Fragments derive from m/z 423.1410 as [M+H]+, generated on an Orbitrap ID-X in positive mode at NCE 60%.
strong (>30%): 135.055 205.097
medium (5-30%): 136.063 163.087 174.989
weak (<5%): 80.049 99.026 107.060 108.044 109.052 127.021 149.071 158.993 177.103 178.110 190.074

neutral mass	422.1334
precursor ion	C20H27N2O4S2+
fragments	205.097 C11H13N2O2+, 174.989 C6H7O2S2+, 163.087 C9H11N2O+
formula	C20H26N2O4S2
rdbe	9
groups	lactam; aniline nitrogen; sulfonamide; benzene ring; thiophene
smiles	CCCN1C(=O)C(C)(C)COc2ccc(NS(=O)(=O)c3ccc(CC)s3)cc21
